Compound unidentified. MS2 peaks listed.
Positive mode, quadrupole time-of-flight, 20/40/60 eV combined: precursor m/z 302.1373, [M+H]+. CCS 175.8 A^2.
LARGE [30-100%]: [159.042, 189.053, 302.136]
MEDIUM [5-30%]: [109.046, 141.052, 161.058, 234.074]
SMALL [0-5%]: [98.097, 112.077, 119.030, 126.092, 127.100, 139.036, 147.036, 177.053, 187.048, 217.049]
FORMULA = C15H18F3NO2
SMILES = Cc1cc(C(F)(F)F)ccc1OCC(=O)NCC1CCC1
